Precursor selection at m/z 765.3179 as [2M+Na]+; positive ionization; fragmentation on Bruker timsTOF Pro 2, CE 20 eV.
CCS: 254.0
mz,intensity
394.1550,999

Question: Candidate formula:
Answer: C20H22FN3O3
